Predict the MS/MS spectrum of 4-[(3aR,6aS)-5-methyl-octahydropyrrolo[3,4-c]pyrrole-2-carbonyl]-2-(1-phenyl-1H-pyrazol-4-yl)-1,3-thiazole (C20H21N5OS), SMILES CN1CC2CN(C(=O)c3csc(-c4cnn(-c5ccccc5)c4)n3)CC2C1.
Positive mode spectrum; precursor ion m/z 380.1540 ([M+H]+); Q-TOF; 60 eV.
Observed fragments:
High (30-100%): 169.0643; 182.0720; 226.0441; 254.0395 | Mid (5-30%): 155.0610; 256.0545 | Low (0-5%): 104.0499; 187.0333
